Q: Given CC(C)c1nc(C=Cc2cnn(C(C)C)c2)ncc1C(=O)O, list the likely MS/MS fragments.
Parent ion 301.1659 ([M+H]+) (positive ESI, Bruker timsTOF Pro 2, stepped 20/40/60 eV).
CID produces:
80.050 7
81.058 6
94.066 11
96.081 11
120.056 4
122.061 5
140.071 3
199.098 4
241.109 3
243.088 3
259.119 24
301.166 100
